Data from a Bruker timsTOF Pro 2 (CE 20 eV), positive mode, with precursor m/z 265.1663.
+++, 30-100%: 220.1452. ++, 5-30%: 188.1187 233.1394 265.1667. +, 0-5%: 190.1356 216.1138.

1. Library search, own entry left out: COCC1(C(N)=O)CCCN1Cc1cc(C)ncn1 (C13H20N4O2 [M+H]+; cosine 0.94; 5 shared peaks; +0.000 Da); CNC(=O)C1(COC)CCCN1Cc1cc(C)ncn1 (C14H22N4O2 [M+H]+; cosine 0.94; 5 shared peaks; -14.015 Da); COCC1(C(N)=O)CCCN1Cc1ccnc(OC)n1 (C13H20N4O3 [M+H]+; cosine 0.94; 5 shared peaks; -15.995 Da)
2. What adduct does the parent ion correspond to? [M+H]+
3. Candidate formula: C13H20N4O2
4. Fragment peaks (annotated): 233.1394 C12H17N4O+; 220.1452 C12H18N3O+; 216.1138 C12H14N3O+; 188.1187 C11H14N3+
5. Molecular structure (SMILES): c1(CN2CCCC2(COC)C(N)=O)ncc(C)cn1
